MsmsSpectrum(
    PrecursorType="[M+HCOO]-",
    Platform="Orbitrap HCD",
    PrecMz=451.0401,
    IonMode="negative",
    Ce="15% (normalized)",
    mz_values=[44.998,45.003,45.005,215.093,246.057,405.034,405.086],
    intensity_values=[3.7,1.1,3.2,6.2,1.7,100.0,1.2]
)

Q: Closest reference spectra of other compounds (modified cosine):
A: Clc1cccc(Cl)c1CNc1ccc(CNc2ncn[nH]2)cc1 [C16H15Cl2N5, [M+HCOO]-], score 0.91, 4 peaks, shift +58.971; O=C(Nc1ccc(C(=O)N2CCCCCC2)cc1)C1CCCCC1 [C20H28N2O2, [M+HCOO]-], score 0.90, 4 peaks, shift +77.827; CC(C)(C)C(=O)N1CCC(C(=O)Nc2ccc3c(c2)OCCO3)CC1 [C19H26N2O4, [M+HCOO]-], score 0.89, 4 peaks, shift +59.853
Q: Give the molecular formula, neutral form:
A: C18H16Cl2N4OS
Q: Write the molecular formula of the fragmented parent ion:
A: C19H17Cl2N4O3S-
Q: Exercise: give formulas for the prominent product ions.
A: 405.034 C18H15Cl2N4OS-
Q: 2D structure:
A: Cn1c(CNC(=O)c2ccccc2)nnc1SCc1ccc(Cl)c(Cl)c1
